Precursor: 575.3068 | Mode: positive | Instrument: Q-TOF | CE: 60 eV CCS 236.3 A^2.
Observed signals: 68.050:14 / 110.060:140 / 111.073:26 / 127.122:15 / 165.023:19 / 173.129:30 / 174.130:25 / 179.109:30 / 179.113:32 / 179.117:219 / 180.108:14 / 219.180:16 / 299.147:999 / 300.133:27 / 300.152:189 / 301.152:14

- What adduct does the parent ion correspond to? [2M+Na]+
- Elemental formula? C14H20N4O2
- Functional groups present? lactam; urea; pyridine
- Report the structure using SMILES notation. O=C(NCCN1CCCCCC1=O)Nc1cccnc1
